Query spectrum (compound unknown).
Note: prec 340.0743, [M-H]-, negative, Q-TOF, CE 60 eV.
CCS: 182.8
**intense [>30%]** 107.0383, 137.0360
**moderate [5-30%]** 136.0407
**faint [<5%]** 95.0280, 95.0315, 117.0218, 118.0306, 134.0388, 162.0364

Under [M-H]-, neutral M equals 340.0743 + 1.0073 = 341.0816 Da.
Candidate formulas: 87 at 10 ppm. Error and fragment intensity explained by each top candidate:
C9H14ClF2N7O3 +0.3 ppm, 100%
C10H12FN9O2S -0.9 ppm, 100%
C17H12FN3O4 +1.2 ppm, 100%
C12H15F4N3O2S -1.6 ppm, 100%
C14H13F2N3O5 -2.2 ppm, 100%
Equally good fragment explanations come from C17H12FN3O4 and C14H13F2N3O5. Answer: C17H12FN3O4, with +1.2 ppm error and RDBE 13.
Which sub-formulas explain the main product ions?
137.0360 C6H5N2O2-, loss of C11H6FNO2
95.0315 C6H4F-, loss of C11H7N3O4
Substructure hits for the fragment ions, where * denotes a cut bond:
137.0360 *Nc1ccc([N+](=O)[O-])cc1
95.0315 *c1ccc(F)cc1
Top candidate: 2-[2-(4-fluorophenyl)-1,3-oxazol-4-yl]-N-(4-nitrophenyl)acetamide, C17H12FN3O4, SMILES O=C(Cc1coc(-c2ccc(F)cc2)n1)Nc1ccc([N+](=O)[O-])cc1
